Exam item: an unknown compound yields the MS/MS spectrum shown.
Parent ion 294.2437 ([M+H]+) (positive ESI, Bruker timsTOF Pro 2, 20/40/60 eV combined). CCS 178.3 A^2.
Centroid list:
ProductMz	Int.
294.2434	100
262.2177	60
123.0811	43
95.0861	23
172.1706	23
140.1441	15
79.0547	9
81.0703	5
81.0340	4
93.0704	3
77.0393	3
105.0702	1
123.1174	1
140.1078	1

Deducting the [M+H]+ adduct from the precursor gives 294.2437 - 1.0073 = 293.2364 Da.
We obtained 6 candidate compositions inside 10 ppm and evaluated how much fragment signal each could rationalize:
C15H32FNO3 -0.7 ppm, 12%
C11H31N7S +0.9 ppm, 8%
C18H31NO2 +3.2 ppm, 100%
C11H28FN7O +8.5 ppm, 20%
Most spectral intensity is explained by C18H31NO2; it sits at +3.2 ppm with RDBE 4.
Annotated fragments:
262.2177 C17H28NO+, loss of methanol (CH4O)
172.1706 C10H22NO+, loss of C8H10O
140.1441 C9H18N+, loss of C9H14O2
123.0811 C8H11O+, loss of C10H21NO
95.0861 C7H11+, loss of C11H21NO2
81.0703 C6H9+, loss of C12H23NO2
79.0547 C6H7+, loss of C12H25NO2
Record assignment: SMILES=COCCC1(CNC(=O)C2C3CCCCC32)CCCCC1; formula=C18H31NO2
